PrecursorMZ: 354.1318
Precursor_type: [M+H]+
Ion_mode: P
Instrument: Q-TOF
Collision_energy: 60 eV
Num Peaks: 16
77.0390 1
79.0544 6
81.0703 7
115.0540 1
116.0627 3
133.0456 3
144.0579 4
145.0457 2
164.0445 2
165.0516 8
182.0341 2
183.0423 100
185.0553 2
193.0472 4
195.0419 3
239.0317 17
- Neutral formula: C18H18F3NO3
- Structural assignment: O=C(NC1CCC(O)CC1)c1ccc(-c2cccc(C(F)(F)F)c2)o1
